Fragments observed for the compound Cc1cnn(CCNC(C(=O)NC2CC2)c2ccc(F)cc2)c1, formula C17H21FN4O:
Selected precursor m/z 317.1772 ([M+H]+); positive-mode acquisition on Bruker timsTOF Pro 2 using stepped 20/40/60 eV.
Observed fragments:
103.0546 27
109.0453 33 C7H6F+
121.0453 49 C8H6F+
123.0609 54 C8H8F+
127.0546 25
146.0532 26
147.0608 50
150.0719 78 C9H9FN+
164.0877 88 C10H11FN+
232.1254 100 C13H15FN3+
235.1251 25 C13H16FN2O+
317.1782 69 C17H22FN4O+
